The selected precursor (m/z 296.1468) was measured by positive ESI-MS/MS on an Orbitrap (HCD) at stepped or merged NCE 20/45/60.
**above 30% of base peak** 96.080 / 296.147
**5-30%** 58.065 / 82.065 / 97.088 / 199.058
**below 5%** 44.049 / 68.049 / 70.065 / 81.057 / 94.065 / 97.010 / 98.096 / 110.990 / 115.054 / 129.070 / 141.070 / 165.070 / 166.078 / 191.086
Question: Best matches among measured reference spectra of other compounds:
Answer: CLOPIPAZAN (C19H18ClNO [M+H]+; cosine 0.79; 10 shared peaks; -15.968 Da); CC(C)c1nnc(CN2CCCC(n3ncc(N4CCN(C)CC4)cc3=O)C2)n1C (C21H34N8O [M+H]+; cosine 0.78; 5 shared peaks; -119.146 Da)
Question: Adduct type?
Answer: [M+H]+
Question: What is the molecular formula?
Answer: C19H21NS
Question: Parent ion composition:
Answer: C19H22NS+
Question: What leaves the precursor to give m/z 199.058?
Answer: C6H11N
Question: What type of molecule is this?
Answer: Cycloheptathiophenes
Question: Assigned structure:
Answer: C1Cc2sccc2C(=C2CCN(C)CC2)c2ccccc21
Question: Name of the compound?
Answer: Pizotifen
